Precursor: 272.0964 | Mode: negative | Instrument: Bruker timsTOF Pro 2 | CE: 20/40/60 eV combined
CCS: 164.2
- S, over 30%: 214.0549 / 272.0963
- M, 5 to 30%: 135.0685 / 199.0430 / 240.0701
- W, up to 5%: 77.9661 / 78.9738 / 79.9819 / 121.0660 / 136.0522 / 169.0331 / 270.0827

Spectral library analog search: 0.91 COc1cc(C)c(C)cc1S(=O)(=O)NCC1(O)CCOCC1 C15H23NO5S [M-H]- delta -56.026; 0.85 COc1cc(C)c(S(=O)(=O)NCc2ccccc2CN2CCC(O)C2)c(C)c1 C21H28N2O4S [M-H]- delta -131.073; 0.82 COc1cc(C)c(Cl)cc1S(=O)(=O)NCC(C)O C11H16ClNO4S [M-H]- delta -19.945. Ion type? [M-H]-. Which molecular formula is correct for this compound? C12H19NO4S. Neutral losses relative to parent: CH4O (methanol) to 240.0701. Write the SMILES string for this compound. COc1cc(C)c(C)cc1S(=O)(=O)NCC(C)O. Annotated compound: N-(2-hydroxypropyl)-2-methoxy-4,5-dimethylbenzene-1-sulfonamide.
